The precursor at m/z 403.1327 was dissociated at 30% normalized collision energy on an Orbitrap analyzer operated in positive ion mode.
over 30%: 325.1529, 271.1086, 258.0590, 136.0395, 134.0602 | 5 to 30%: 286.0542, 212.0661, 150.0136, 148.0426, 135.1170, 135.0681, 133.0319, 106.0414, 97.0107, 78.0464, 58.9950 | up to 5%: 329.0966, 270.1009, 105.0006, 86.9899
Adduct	[M+H]+
Candidate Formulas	C20H22N2O5S (+1.2 ppm), C10H20F2N8O5S (+2.2 ppm), C23H18F4O2 (+2.8 ppm), C15H23ClF4N4S (-3.4 ppm); 84 CHNOPSFCl formulas within 5 ppm
Formula	C20H22N2O5S
Fragments	286.0542 C15H12NO3S+, 271.1086 C15H15N2O3+, 258.0590 C14H12NO2S+, 150.0136 C8H6OS+, 136.0395 C7H6NO2+, 134.0602 C8H8NO+, 106.0414 C7H6O+, 97.0107 C5H5S+
Rdbe	11
Groups	ester; secondary amine; nitro; thioether; benzene ring
Smiles	CCOC(=O)C1CSC(Cc2ccc(OCc3ccc([N+](=O)[O-])cc3)cc2)N1
